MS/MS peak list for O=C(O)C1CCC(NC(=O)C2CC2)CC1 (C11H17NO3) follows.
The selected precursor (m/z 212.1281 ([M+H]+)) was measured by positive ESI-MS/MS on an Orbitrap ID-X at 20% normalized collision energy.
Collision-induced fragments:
strong (>30%): 69.0334 [C4H5O+] 81.0698 [C6H9+] 86.0599 [C4H8NO+] 126.0913 [C7H12NO+] 166.1226 [C10H16NO+] 212.1282 [C11H18NO3+]
medium (5-30%): 109.0647 [C7H9O+] 127.0753 [C7H11O2+] 144.1019 [C7H14NO2+] 194.1176 [C11H16NO2+]
weak (<5%): 44.0131 [CH2NO+] 98.0964 [C6H12N+]
